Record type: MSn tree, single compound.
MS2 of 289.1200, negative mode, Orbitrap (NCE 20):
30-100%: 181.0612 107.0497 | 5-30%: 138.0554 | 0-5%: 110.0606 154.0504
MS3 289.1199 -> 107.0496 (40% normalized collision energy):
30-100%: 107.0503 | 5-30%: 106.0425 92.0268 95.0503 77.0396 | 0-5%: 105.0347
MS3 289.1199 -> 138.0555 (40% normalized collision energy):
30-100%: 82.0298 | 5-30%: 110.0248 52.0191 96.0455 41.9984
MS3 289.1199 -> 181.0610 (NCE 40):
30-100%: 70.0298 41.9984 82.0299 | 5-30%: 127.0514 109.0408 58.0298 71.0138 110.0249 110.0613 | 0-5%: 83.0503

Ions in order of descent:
C15H17N2O4- -(C8H10N2O3)-> C7H7O-
C15H17N2O4- -(C8H9NO2)-> C7H8NO2-
C15H17N2O4- -(C7H8O)-> C8H9N2O3-
Adduct: [M-H]-
Formula: C15H18N2O4
Smiles: Cc1ccc(OCCC(=O)NC2CCC(=O)NC2=O)cc1
